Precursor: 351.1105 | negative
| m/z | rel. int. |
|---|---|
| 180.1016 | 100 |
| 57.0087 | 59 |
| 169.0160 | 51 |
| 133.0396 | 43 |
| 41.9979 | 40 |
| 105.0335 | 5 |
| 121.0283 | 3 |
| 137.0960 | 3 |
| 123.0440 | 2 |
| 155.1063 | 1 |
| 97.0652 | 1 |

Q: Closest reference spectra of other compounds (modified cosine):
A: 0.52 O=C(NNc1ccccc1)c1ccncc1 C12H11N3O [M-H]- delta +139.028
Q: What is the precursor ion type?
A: [M-H]-
Q: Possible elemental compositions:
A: C12H22Cl2N6O2 (-1.0 ppm), C18H24O3S2 (+3.1 ppm), C17H21ClN2O4 (-3.4 ppm); 44 CHNOPSFCl formulas within 5 ppm
Q: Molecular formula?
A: C17H21ClN2O4
Q: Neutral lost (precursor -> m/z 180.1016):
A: C7H6ClNO2
Q: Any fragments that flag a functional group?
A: 41.9979 = cyanate
Q: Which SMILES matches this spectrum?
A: N(NC(=O)C1CCC(C)(C(=O)O)C1(C)C)C(=O)c1ccccc1Cl
Q: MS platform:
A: Orbitrap ID-X
Q: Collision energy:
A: NCE 60%
